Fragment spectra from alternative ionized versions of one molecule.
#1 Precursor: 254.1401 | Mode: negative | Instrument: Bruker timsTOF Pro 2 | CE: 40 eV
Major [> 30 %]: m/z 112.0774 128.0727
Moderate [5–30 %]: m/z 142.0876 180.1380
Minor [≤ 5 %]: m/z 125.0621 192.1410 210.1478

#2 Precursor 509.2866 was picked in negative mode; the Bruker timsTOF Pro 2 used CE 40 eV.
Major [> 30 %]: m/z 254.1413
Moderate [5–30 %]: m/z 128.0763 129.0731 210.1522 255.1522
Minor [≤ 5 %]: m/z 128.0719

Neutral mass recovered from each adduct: 255.1474 from 254.1401 as [M-H]-, 255.1469 from 509.2866 as [2M-H]-.
- Formula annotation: C13H21NO4
- Top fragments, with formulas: from the [2M-H]- precursor, 254.1413 C13H20NO4-; 210.1522 C12H20NO2-; 128.0719 C6H10NO2-
- Structure, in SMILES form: CC1(C(=O)O)CCN(C(=O)CC2CCOCC2)C1
- State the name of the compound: 3-methyl-1-[2-(oxan-4-yl)acetyl]pyrrolidine-3-carboxylic acid
